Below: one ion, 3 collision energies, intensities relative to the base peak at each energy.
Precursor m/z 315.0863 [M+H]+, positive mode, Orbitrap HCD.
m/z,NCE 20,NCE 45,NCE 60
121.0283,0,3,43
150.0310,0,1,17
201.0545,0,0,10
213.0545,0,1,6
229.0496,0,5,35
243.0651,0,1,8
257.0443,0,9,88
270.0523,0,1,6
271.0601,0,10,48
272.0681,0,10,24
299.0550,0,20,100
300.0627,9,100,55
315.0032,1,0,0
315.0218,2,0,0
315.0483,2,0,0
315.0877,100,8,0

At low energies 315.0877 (C17H15O6+) dominates the spectrum; 299.0550 (C16H11O6+) does so at high energies.
Which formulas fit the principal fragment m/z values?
300.0627 C16H12O6+; 299.0550 C16H11O6+; 272.0681 C15H12O5+; 271.0601 C15H11O5+; 257.0443 C14H9O5+
State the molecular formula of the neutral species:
C17H14O6
Molecule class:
Phenylpropanoids and polyketides / Flavonoids
Enter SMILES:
COc1cc(O)c2c(=O)c(OC)c(-c3ccc(O)cc3)oc2c1
Name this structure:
Kumatakenin
Reported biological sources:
Glycyrrhiza glabra, Chiliadenus iphionoides, Glycyrrhiza aspera, Cistus laurifolius and others
